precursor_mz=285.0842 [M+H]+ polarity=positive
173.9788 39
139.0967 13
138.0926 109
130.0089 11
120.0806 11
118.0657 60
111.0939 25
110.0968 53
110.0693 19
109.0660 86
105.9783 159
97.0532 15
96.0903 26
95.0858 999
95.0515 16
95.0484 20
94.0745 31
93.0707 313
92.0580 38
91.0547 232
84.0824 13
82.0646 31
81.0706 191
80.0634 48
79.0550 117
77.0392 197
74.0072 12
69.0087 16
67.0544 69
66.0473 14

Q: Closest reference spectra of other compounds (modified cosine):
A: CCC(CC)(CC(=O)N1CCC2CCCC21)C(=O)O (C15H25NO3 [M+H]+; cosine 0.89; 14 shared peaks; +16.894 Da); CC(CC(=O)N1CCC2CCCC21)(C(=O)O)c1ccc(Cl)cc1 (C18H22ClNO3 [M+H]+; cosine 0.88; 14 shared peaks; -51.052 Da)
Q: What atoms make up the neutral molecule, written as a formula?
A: C11H16N4OS2
Q: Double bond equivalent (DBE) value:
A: 6
Q: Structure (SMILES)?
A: CSc1nsc(NC(=O)N2CCC3CCCC32)n1
Q: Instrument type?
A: Bruker timsTOF Pro 2
Q: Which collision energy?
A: 60 eV
Q: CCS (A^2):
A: 164.6
